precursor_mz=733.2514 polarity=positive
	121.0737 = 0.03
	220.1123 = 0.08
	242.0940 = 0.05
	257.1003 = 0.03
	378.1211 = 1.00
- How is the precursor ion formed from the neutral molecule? [2M+Na]+
- Formula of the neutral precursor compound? C14H21N5O4S
- Which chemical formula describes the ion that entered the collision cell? C28H42N10NaO8S2+
- Annotated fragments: 121.0737 C5H10N2Na+
- How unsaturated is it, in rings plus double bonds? 7
- Functional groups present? tertiary amine; sulfonamide; piperazine; furan
- What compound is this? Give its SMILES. CC(C)NS(=O)(=O)N1CCN(Cc2nc(-c3ccco3)no2)CC1
- MS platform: Bruker timsTOF Pro 2
- CE: stepped 20/40/60 eV
- Collision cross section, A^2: 236.9
